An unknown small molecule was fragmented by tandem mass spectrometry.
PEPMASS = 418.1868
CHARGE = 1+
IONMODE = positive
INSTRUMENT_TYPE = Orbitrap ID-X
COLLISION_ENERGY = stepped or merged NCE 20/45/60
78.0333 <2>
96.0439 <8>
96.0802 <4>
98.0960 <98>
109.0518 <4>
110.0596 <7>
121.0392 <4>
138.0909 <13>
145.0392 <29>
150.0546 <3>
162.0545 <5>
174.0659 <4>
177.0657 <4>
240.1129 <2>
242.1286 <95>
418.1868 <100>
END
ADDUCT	[M+H]+
NEUTRAL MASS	417.1801
PRECURSOR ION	C23H24N5O3+
FRAGMENTS	242.1286 C14H16N3O+, 177.0657 C9H9N2O2+, 174.0659 C9H8N3O+, 145.0392 C8H5N2O+, 98.0960 C6H12N+, 96.0802 C6H10N+
FORMULA	C23H23N5O3
RDBE	15
GROUPS	methoxy; aniline nitrogen; benzene ring; pyridine; piperidine; pyrimidine
SMILES	COc1ccc2c(=O)n(CC3CCN(c4cc(=O)n5ccccc5n4)CC3)cnc2c1
